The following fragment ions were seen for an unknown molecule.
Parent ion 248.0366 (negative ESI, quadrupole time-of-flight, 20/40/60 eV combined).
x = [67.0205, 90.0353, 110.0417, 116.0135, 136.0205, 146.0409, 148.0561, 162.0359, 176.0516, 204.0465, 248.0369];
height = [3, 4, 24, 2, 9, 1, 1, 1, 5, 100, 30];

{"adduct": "[M-H]-", "formula": "C12H8FNO4", "groups": "carboxylic acid, amide, benzene ring, furan, aryl fluoride", "name": "4-fluoro-2-(furan-3-amido)benzoic acid", "smiles": "c1(NC(=O)c2ccoc2)cc(F)ccc1C(=O)O"}
